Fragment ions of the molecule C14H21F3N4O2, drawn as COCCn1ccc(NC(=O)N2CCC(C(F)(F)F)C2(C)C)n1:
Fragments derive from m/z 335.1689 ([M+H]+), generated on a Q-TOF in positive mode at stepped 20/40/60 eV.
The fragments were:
m_z = [335.171, 168.100, 168.077, 152.069, 148.094, 136.051, 131.067, 128.088, 111.061, 109.045]
height = [1.00, 0.21, 0.40, 0.06, 0.08, 0.18, 0.03, 0.30, 0.05, 0.03]
